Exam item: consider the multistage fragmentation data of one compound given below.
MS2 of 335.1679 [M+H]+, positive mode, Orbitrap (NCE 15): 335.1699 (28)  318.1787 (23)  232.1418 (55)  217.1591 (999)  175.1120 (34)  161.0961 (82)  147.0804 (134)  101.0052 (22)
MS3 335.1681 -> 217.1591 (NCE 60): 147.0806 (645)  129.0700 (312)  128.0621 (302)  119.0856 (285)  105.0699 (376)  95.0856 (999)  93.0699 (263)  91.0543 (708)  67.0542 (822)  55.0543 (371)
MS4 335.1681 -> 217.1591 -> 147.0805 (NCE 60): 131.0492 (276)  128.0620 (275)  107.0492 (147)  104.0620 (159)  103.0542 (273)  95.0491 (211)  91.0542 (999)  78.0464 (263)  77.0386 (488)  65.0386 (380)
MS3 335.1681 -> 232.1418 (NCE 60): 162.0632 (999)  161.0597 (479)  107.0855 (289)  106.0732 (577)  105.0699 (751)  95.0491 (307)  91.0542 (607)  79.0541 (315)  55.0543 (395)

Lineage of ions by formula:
C19H27O3S+ -(C4H6O2S)-> C15H21O+ -(C5H10)-> C10H11O+
Formula	C19H26O3S
Class	Sesquiterpenoids
Name	Ues7BS5jmk
Smiles	CSC=CC(=O)OC1CCC2=CC(=O)C(=C(C)C)CC2(C)C1C
Main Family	Asteraceae
